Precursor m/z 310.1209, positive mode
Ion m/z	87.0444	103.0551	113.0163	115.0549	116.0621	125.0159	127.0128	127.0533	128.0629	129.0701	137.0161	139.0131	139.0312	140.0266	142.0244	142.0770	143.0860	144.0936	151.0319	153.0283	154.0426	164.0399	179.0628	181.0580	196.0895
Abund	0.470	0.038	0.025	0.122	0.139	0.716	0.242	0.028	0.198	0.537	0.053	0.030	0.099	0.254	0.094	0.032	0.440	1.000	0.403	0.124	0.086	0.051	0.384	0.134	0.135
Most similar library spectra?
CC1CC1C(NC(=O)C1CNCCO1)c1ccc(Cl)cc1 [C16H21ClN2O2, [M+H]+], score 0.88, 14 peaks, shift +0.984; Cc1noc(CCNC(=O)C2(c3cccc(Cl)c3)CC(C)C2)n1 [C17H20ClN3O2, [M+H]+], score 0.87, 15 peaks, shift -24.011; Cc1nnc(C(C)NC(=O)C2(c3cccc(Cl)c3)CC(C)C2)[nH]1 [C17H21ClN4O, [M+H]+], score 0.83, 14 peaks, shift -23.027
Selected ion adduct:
[M+H]+
Neutral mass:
309.1132
Candidate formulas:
C16H20ClNO3 (+1.5 ppm), C15H17F2N3S (+8.1 ppm), C13H19F3NO2P (+9.9 ppm); 40 CHNOPSFCl formulas within 10 ppm
Formula:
C16H20ClNO3
Key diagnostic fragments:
125.0159 = chlorobenzyl
How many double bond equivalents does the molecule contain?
7
Functional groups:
amide; benzene ring; aryl chloride
Any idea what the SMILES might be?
CC1CC1C(NC(=O)C1COCCO1)c1ccc(Cl)cc1
Name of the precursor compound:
N-[(4-chlorophenyl)(2-methylcyclopropyl)methyl]-1,4-dioxane-2-carboxamide
Instrument:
Bruker timsTOF Pro 2
Collision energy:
40 eV
Collision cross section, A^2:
173.0
